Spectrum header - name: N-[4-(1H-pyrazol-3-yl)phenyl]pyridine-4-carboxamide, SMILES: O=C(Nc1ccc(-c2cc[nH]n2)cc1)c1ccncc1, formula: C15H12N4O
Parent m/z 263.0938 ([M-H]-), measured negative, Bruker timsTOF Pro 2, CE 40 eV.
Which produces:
msms <- data.frame(mass = c(184.052, 78.035, 156.045, 141.045, 156.056),
  relInt = c(1000, 439, 86, 81, 41),
  assignment = c("C10H6N3O-", "C5H4N-", NA, "C9H5N2-", "C9H6N3-"))
